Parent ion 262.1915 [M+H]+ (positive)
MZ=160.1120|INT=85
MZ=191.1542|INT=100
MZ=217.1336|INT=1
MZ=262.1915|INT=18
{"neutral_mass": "261.1841", "formula": "C15H23N3O", "fragments": "191.1542 C12H19N2+; 160.1120 C11H14N+", "groups": "aniline nitrogen, urea, benzene ring, piperidine", "smiles": "CCNC(=O)N(C)C1CCCN(c2ccccc2)C1", "instrument": "Orbitrap ID-X", "collision_energy": "NCE 15%"}
